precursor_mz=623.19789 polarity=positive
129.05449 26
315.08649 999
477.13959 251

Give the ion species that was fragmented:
[M+H]+
Which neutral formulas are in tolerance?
C18H39FN2O18S (+0.6 ppm), C29H34O15 (+1.4 ppm), C32H24F6N6O (-1.6 ppm), C42H26F4O (-2.2 ppm), C25H39ClF4N2O5S2 (-3.0 ppm); 486 CHNOPSFCl formulas within 5 ppm
Which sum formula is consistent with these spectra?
C29H34O15
Major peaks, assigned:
477.13959 C23H25O11+, 315.08649 C17H15O6+
Which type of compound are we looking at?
Flavonoid glycosides
How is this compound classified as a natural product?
Shikimates and Phenylpropanoids; Flavonoids
Structure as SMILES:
COc1ccc(-c2cc(=O)c3c(O)c(OC)c(OC4OC(COC5OC(C)C(O)C(O)C5O)C(O)C(O)C4O)cc3o2)cc1
Name:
Pectolinarin
Instrument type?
Orbitrap ID-X
Energy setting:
15% (normalized)
